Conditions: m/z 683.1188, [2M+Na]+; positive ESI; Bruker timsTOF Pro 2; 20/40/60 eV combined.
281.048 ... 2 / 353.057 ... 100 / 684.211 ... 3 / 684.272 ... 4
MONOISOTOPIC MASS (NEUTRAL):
330.0650
Formula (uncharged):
C14H13F3N2O2S
